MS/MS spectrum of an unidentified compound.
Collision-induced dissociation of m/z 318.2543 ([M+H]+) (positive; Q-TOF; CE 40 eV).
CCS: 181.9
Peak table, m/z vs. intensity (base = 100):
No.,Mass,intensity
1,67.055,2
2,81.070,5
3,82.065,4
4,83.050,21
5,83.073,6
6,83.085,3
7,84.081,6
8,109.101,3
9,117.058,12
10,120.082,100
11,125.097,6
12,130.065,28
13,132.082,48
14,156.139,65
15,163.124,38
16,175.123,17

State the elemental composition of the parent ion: C19H32N3O+
Annotate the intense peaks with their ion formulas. 175.123 C11H15N2+, 163.124 C10H15N2+, 156.139 C9H18NO+, 132.082 C9H10N+, 130.065 C9H8N+, 120.082 C8H10N+, 117.058 C8H7N+, 83.050 C5H7O+
Empirical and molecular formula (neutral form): C19H31N3O
Which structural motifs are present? secondary amine, tertiary amine, pyridine, pyrrolidine
SMILES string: C1CC(CC(C)NCC2CCN(C)C2c2cccnc2)CCO1
